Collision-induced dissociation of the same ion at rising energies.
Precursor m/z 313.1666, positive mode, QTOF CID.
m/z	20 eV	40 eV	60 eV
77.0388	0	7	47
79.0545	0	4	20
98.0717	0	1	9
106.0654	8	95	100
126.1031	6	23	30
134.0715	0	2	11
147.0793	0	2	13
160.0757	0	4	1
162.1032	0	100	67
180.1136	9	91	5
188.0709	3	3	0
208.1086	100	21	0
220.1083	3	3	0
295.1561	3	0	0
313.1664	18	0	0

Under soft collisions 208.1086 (C10H14N3O2+) leads; under hard collisions 106.0654 (C7H8N+) leads.
Name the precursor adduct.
[M+H]+
What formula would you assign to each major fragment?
208.1086 C10H14N3O2+; 180.1136 C9H14N3O+; 162.1032 C9H12N3+; 134.0715 C7H8N3+; 126.1031 C6H12N3+; 106.0654 C7H8N+; 79.0545 C6H7+; 77.0388 C6H5+
Determine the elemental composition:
C17H20N4O2
Q: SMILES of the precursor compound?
CCc1[nH]nc(NC(=O)C2CC(=O)N(c3ccccc3)C2)c1C
